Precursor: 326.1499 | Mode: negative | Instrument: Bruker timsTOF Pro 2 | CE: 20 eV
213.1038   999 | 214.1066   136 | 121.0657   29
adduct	[M-H]-
neutral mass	327.1583
formula	C18H21N3O3
fragments	213.1038 C13H13N2O-
smiles	c1cnc(Oc2cccc(C)c2C)c(NC(=O)CN(C)C(C)=O)c1
